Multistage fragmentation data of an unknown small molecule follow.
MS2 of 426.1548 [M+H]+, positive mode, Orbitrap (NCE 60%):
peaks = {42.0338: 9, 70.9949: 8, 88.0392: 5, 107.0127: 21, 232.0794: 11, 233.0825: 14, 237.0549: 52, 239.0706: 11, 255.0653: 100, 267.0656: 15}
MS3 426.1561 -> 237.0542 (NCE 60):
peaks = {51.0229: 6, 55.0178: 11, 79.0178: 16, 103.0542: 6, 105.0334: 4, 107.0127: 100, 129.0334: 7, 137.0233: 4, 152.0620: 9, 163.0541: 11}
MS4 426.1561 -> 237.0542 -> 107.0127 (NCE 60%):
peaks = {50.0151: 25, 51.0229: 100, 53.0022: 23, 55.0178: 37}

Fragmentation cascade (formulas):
C23H24NO7+ -(C8H15NO4)-> C15H9O3+
{"formula": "C23H23NO7", "class": "Phenylpropanoids and polyketides > Flavonoids > Flavones", "smiles": "CC(C)CC(NC(=O)COc1cc(O)c2c(=O)cc(-c3ccccc3)oc2c1)C(=O)O"}
